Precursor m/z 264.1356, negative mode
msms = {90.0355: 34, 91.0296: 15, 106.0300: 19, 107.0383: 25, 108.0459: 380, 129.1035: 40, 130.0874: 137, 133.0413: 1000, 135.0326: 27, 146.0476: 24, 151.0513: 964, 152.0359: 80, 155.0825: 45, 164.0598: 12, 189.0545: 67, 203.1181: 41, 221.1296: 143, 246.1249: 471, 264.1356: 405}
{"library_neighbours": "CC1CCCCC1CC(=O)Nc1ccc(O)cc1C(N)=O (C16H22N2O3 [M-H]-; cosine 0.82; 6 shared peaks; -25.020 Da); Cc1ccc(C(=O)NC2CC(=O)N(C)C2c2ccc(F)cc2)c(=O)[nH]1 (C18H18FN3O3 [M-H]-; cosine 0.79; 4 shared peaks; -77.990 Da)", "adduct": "[M-H]-", "neutral_mass": "265.1426", "candidate_formulas": "C13H19N3O3 (+0.9 ppm), C11H21F2N3S (+1.7 ppm), C12H24ClNO3 (-6.0 ppm); 10 CHNOPSFCl formulas within 10 ppm", "formula": "C13H19N3O3", "rdbe": "6", "smiles": "CCCCN(CC(N)=O)C(=O)c1ccc(C)[nH]c1=O", "instrument": "Bruker timsTOF Pro 2", "collision_energy": "20/40/60 eV combined", "ccs": "162.0"}
